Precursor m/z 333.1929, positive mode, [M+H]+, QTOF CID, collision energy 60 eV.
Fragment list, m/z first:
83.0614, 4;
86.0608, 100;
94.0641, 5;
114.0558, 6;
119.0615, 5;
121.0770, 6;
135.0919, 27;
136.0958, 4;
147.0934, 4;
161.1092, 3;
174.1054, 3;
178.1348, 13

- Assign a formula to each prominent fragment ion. 178.1348 C10H16N3+; 147.0934 C9H11N2+; 135.0919 C8H11N2+; 121.0770 C7H9N2+; 119.0615 C7H7N2+; 114.0558 C5H8NO2+; 94.0641 C6H8N+; 86.0608 C4H8NO+
- Ion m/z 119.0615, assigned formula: C7H7N2+
- Best-fit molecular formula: C17H24N4O3
- RDBE: 8
- Substructures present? amide, aniline nitrogen, pyridine, piperazine, morpholine
- Elucidated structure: CC(=O)N1CCOC(C(=O)N2CCN(c3cnccc3C)CC2)C1
